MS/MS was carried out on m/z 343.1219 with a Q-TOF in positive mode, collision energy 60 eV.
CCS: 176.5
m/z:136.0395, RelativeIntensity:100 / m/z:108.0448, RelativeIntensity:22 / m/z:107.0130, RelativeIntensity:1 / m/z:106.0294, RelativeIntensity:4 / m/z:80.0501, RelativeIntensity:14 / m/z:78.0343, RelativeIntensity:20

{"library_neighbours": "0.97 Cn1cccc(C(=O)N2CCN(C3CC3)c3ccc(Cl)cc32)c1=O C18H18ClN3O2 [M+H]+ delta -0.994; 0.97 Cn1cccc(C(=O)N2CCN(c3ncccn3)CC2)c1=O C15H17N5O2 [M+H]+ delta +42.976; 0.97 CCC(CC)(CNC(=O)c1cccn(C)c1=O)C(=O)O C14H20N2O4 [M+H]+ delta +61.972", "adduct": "[M+H]+", "neutral_mass": "342.1135", "candidate_formulas": "C12H19ClN8S (+1.3 ppm), C19H19ClN2O2 (+3.3 ppm), C14H20Cl2N6 (+5.8 ppm), C9H14F4N8O2 (-8.7 ppm), C12H24ClFN4S2 (+9.1 ppm); 76 CHNOPSFCl formulas within 10 ppm", "formula": "C19H19ClN2O2", "fragments": "136.0395 C7H6NO2+; 108.0448 C6H6NO+; 106.0294 C6H4NO+; 80.0501 C5H6N+; 78.0343 C5H4N+", "smiles": "Cn1cccc(C(=O)N2CC3(CCCC3)c3cccc(Cl)c32)c1=O"}
